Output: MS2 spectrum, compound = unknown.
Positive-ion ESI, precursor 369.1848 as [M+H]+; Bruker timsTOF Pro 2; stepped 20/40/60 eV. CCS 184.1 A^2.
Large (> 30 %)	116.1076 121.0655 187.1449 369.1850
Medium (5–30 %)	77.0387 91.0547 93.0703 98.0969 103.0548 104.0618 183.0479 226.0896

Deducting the [M+H]+ adduct from the precursor gives 369.1848 - 1.0073 = 368.1775 Da.
Of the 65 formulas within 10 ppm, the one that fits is C18H28N2O4S (+1.5 ppm, RDBE 6).
Explained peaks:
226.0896 C11H16NO2S+, loss of C7H13NO2
187.1449 C9H19N2O2+, loss of C9H10O2S
183.0479 C9H11O2S+, loss of C9H18N2O2
121.0655 C8H9O+, loss of C10H20N2O3S
116.1076 C6H14NO+, loss of C12H15NO3S
The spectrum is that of 1-(2,6-dimethylmorpholin-4-yl)-2-{[1-(4-methanesulfonylphenyl)ethyl](methyl)amino}ethan-1-one, C18H28N2O4S, SMILES CC1CN(C(=O)CN(C)C(C)c2ccc(S(C)(=O)=O)cc2)CC(C)O1.
